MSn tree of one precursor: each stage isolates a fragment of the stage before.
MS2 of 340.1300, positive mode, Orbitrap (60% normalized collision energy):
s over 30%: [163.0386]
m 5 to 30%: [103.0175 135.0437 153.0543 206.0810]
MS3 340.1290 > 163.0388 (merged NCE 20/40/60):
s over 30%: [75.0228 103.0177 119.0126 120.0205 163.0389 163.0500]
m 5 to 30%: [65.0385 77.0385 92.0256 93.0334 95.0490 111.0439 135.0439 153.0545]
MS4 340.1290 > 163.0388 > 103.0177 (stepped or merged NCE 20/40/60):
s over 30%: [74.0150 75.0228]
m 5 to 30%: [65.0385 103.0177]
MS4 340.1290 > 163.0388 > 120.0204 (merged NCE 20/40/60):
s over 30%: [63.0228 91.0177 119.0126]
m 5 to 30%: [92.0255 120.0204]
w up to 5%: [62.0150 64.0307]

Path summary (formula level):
C18H18N3O4+ -(C9H11N3O)-> C9H7O3+ -(C2H4O2)-> C7H3O+
C18H18N3O4+ -(C9H11N3O)-> C9H7O3+ -(C2H3O)-> C7H4O2+
Which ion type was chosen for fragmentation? [M+H]+
Predicted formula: C18H17N3O4
2D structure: COC(=O)c1ccc(C(=O)NCCn2cc(-c3ccco3)cn2)cc1
